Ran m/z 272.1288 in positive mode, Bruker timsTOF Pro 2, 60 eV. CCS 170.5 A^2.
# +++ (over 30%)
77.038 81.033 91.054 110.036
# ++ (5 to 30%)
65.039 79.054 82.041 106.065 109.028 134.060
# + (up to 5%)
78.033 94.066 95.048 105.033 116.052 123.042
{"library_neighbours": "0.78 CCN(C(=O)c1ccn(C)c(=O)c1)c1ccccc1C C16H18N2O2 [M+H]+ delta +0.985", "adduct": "[M+H]+", "neutral_mass": "271.1208", "formula": "C16H17NO3", "fragments": "110.036 C6H6O2+, 91.054 C7H7+, 81.033 C5H5O+", "diagnostic_ions": "77.038 = phenyl", "rdbe": "9", "smiles": "CCOc1ccc(OCC(=O)Nc2ccccc2)cc1"}
